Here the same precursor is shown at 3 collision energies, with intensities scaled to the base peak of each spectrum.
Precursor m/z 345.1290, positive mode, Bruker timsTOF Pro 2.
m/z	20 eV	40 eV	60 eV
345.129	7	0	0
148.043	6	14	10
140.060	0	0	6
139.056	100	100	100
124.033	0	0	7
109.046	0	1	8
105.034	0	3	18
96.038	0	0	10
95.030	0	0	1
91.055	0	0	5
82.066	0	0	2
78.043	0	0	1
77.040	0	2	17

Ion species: [M+H]+. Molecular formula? C15H21FN2O4S. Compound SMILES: C(=O)(CN1CCS(=O)(=O)CC1)N(C)Cc1ccc(OC)c(F)c1.
